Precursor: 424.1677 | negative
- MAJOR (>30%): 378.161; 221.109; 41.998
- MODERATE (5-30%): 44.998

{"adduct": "[M+HCOO]-", "candidate_formulas": "C22H22FN3O2 (-0.3 ppm), C16H30ClN3O3S (-0.4 ppm), C9H21F4N9O3 (-2.2 ppm), C9H27ClFN9O2S (+3.7 ppm); 36 CHNOPSFCl formulas within 5 ppm", "formula": "C22H22FN3O2", "fragments": "378.161 C22H21FN3O2-, 41.998 CNO-", "diagnostic_ions": "41.998 = cyanate", "smiles": "O=C(NCc1c[nH]c(=O)c2ccccc12)N1CCCCC1c1ccc(F)cc1", "instrument": "Orbitrap ID-X, MSn scans merged into one pseudo-MS2", "collision_energy": "NCE 15/20/40/60 merged"}
